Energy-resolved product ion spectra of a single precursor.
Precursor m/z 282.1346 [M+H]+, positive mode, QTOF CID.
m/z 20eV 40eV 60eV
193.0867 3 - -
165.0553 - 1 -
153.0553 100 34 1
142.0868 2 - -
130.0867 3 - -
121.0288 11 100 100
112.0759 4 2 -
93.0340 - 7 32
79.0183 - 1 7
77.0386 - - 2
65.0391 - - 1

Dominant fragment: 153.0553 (C8H9O3+) at low energy, 121.0288 (C7H5O2+) at high energy.
Fragments: 153.0553 C8H9O3+; 121.0288 C7H5O2+; 93.0340 C6H5O+
Formula: C14H19NO5
Smiles: COC(=O)c1cc(CN(C)C(=O)C2(CO)CC2)oc1C
